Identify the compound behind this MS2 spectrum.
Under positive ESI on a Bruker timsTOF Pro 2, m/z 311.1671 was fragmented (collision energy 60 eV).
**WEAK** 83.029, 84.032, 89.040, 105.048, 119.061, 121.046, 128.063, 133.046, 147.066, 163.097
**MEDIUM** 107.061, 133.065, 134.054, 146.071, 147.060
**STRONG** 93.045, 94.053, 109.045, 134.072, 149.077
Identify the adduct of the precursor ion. [M+H]+
Formula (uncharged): C18H19FN4
Key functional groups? secondary amine; benzene ring; pyridine; aryl fluoride
Q: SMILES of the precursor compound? Fc1ccc2c(c1)C(NCCc1nnc3ccccn13)CCC2
